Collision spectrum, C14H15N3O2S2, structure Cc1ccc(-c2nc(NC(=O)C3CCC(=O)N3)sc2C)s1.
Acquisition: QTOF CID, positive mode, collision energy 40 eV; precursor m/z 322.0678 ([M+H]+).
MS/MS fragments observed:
277.047:11[C13H13N2OS2+] 251.048:7 249.052:56[C12H13N2S2+] 213.032:11 211.037:100[C9H11N2S2+] 184.026:6 169.015:18 152.053:6 135.027:6 84.044:30[C4H6NO+]
CCS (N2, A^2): 178.5
